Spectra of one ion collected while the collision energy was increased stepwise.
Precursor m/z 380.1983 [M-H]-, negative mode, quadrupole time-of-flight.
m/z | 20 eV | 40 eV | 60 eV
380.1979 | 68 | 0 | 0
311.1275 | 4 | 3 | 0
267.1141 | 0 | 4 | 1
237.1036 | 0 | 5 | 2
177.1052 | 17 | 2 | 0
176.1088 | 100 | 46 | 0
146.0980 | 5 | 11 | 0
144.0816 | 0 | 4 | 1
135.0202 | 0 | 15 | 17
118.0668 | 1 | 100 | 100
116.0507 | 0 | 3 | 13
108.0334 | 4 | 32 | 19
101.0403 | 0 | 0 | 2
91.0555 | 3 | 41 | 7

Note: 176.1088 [C11H14NO-] is the top peak at low CE, replaced by 118.0668 [C8H8N-] once the energy is high.
Fragments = 177.1052 C10H13N2O-; 176.1088 C11H14NO-; 146.0980 C10H12N-; 135.0202 C6H3N2O2-; 118.0668 C8H8N-; 116.0507 C8H6N-; 108.0334 C5H4N2O-; 91.0555 C7H7-
Formula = C22H27N3O3
Smiles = O=C(Nc1ccc(OC2CCCC2)nc1)N1CCCOC(c2ccccc2)C1
